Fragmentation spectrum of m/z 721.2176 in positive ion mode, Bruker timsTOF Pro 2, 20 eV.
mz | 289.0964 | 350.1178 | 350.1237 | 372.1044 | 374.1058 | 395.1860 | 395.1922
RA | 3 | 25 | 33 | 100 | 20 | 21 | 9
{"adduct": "[2M+Na]+", "formula": "C18H20FNO3S"}
